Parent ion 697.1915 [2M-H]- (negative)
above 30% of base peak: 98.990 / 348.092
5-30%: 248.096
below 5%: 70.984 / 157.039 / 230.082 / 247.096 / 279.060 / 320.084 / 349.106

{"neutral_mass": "349.0997", "formula": "C18H15N5OS", "smiles": "Cc1ccc(C#N)cc1NC(=O)c1ccc(CSc2nnc[nH]2)cc1", "name": "N-(5-cyano-2-methylphenyl)-4-[(4H-1,2,4-triazol-3-ylsulfanyl)methyl]benzamide", "instrument": "Bruker timsTOF Pro 2", "collision_energy": "60 eV", "ccs": "251.2"}
